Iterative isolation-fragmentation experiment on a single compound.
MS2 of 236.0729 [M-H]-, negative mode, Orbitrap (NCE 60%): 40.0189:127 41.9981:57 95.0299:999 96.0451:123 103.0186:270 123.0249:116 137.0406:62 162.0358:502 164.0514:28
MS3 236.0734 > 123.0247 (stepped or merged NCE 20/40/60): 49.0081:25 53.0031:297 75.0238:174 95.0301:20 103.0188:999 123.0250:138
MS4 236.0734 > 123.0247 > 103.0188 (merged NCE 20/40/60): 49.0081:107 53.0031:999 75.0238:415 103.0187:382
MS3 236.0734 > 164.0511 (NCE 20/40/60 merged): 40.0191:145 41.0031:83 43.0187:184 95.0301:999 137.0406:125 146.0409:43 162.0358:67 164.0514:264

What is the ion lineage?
C12H11FNO3- -(C5H7NO2)-> C7H4FO- -(FH)-> C7H3O-
C12H11FNO3- -(FH5O3)-> C12H6N-
Question: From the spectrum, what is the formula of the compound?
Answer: C12H12FNO3
Question: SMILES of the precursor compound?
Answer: O=C(O)C1CCCN1C(=O)c1ccc(F)cc1
